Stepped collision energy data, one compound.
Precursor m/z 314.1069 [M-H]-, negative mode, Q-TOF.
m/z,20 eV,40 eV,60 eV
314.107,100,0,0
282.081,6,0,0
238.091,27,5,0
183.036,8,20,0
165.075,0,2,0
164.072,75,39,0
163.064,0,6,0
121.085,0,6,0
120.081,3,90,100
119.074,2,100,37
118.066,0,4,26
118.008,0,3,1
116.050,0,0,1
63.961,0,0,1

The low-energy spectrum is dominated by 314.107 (C14H20NO5S-), the high-energy spectrum by 120.081 (C8H10N-).
Which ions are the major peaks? 238.091 C12H16NO2S-, 183.036 C8H9NO2S-, 164.072 C9H10NO2-, 120.081 C8H10N-, 118.066 C8H8N-
Suggest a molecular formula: C14H21NO5S
Structure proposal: COC(C)(C)CS(=O)(=O)Nc1cc(C)c(C)cc1C(=O)O
Identify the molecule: 2-(2-methoxy-2-methylpropanesulfonamido)-4,5-dimethylbenzoic acid
